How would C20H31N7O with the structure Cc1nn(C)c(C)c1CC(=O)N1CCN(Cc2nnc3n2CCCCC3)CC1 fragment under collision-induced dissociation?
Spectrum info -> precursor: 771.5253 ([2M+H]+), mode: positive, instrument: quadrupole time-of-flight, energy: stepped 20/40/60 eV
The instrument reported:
dominant [30-100%]: 386.267 [C20H32N7O+]
intermediate [5-30%]: 236.188 [C12H22N5+] 249.171 [C13H21N4O+]
CCS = 271.8
